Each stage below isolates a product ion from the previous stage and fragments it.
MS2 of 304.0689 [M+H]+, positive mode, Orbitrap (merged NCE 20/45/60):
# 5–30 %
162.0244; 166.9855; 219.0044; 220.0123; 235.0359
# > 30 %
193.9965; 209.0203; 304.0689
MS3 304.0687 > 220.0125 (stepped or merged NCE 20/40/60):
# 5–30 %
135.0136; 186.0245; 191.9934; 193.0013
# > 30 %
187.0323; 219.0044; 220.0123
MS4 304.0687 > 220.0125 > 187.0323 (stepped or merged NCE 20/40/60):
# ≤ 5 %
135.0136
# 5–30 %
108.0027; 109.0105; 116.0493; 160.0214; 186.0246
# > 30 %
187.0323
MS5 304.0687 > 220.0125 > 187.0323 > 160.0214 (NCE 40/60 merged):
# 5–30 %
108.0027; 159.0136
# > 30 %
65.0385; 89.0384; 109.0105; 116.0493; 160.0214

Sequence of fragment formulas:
C13H14N5S2+ -(C3H6N3)-> C10H8N2S2+ -(HS)-> C10H7N2S+ -(CHN)-> C9H6NS+
{"formula": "C13H13N5S2", "name": "4-(methylsulfanyl)-2-[3-(2H-1,2,3-triazol-2-yl)azetidin-1-yl]-1,3-benzothiazole", "smiles": "CSc1cccc2sc(N3CC(n4nccn4)C3)nc12"}
